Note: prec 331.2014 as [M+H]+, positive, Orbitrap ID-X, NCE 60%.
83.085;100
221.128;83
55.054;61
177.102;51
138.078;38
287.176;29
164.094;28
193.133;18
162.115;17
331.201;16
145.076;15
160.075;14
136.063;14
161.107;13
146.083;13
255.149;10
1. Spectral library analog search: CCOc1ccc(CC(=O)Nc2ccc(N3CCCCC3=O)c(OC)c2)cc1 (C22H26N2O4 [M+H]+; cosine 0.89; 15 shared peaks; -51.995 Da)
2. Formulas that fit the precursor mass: C17H28F2N2S (0.0 ppm), C19H26N2O3 (-0.7 ppm), C10H28FN6O3P (-1.0 ppm), C16H30ClF3O (+1.2 ppm), C13H27N6O2P (+2.5 ppm); 15 CHNOPSFCl formulas within 5 ppm
3. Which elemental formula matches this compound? C19H26N2O3
4. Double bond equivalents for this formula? 8
5. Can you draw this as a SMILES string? COc1cc(NC(=O)C2CCCCC2)ccc1N1CCCCC1=O
